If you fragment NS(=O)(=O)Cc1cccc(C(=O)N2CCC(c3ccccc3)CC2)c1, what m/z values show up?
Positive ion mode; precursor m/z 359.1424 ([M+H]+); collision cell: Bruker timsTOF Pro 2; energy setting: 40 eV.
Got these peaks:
91.055:42 C7H7+
118.042:3 C8H6O+
119.049:100 C8H7O+
198.022:3 C8H8NO3S+
279.162:7 C19H21NO+
